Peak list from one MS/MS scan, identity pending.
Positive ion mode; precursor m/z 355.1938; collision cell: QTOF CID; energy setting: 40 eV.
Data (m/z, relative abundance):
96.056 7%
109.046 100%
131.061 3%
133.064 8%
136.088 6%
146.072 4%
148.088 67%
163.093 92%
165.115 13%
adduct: [M+H]+
formula: C20H23FN4O
smiles: Nc1ccc(C2CCCN2C(=O)C2(c3ccccc3F)CCCC2)nn1
